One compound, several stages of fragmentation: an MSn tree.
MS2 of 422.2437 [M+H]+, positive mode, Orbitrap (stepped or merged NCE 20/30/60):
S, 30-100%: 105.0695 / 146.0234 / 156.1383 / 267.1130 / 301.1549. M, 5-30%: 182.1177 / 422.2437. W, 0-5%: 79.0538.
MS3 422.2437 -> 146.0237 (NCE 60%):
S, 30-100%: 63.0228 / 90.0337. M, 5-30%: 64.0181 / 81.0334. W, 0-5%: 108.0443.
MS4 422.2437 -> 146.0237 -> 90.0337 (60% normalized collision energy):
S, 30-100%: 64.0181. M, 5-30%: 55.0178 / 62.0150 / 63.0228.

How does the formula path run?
C25H32N3O3+ -(C17H28N2O)-> C8H4NO2+ -(C2O2)-> C6H4N+
formula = C25H31N3O3
smiles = O=C(NCCc1ccccc1)c1ccc(NC(=O)N2CCC(C3CCOCC3)C2)cc1
